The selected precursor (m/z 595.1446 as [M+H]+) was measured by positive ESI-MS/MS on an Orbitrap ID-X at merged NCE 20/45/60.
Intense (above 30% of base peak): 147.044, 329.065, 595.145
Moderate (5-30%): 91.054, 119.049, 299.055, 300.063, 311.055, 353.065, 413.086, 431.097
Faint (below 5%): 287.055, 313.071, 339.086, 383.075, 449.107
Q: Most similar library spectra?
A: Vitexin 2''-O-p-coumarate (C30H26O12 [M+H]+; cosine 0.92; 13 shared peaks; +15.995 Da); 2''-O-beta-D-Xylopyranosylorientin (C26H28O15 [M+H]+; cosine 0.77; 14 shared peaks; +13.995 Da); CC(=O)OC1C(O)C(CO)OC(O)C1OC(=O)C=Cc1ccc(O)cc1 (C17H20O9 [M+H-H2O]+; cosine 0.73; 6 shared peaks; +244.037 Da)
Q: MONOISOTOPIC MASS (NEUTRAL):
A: 594.1373
Q: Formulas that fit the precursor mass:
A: C30H26O13 (0.0 ppm), C26H21F6N6O2P (+0.9 ppm), C26H29Cl2FN6O3S (-1.6 ppm), C25H28Cl2N6O7 (-3.9 ppm); 472 CHNOPSFCl formulas within 5 ppm
Q: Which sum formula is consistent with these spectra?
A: C30H26O13
Q: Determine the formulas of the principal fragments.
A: 329.065 C17H13O7+; 147.044 C9H7O2+; 119.049 C8H7O+
Q: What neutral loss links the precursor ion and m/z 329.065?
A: C13H14O6
Q: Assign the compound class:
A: Flavonoids
Q: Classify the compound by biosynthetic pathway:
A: Shikimates and Phenylpropanoids / Flavonoids / Flavones
Q: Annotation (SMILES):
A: O=C(C=Cc1ccc(O)cc1)OC1C(c2c(O)cc(O)c3c(=O)cc(-c4ccc(O)c(O)c4)oc23)OC(CO)C(O)C1O
Q: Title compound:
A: Orientin-2''-O-p-trans-coumarate
Q: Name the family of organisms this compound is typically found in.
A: Fabaceae
